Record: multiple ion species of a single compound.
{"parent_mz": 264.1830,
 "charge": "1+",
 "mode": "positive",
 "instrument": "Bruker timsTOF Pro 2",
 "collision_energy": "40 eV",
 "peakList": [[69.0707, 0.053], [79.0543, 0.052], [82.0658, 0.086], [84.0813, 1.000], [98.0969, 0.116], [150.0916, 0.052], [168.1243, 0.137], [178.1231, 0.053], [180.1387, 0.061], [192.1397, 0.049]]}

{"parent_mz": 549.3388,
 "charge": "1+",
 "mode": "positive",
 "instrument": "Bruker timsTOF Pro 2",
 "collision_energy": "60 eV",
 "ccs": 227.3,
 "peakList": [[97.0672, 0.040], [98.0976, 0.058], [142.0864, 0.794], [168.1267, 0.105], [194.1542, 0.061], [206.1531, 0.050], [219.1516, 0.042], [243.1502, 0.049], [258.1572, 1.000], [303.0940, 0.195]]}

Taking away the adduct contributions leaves 263.1757 from 264.1830 as [M+H]+; 263.1748 from 549.3388 as [2M+Na]+.
1. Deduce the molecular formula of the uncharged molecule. C13H21N5O
2. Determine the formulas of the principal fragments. from the [2M+Na]+ precursor, 194.1542 C12H20NO+, 98.0976 C6H12N+
3. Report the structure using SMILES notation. CC(C(=O)N1CCCCC1Cc1nn[nH]n1)C1CC1
4. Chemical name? 2-cyclopropyl-1-{2-[(2H-1,2,3,4-tetrazol-5-yl)methyl]piperidin-1-yl}propan-1-one
